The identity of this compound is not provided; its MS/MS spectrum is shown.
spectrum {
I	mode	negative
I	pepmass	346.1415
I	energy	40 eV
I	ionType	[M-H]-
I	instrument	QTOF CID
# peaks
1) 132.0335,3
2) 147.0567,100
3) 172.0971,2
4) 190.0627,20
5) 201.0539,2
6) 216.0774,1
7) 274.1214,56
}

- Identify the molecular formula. C17H21N3O5
- What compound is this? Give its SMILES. Cn1c(=O)[nH]c2ccc(C(=O)N(CCC(=O)O)CC3CCCO3)cc21
- Structure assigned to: 3-[1-(3-methyl-2-oxo-2,3-dihydro-1H-1,3-benzodiazol-5-yl)-N-[(oxolan-2-yl)methyl]formamido]propanoic acid
